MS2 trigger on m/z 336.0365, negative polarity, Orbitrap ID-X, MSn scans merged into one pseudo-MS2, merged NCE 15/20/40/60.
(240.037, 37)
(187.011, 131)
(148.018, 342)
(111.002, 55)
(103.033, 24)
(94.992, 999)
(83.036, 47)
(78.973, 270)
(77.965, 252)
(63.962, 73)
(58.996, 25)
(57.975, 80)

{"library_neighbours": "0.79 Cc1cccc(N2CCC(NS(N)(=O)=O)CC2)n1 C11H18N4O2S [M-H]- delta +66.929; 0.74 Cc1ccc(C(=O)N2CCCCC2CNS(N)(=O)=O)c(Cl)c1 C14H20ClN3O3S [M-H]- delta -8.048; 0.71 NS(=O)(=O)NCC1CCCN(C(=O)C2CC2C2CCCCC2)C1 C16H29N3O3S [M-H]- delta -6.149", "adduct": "[M-H]-", "formula": "C8H15N7O2S3", "fragments": "240.037 C8H10N5S2-, 187.011 C5H7N4S2-, 148.018 C3H6N3O2S-, 111.002 C4H3N2S-, 78.973 HNO2S-, 77.965 NO2S-, 63.962 O2S-", "class": "Organoheterocyclic compounds > Azoles > Thiazoles", "groups": "sulfonamide; guanidine; thioether; thiazole", "name": "famotidine", "smiles": "NC(N)=Nc1nc(CSCCC(N)=NS(N)(=O)=O)cs1"}
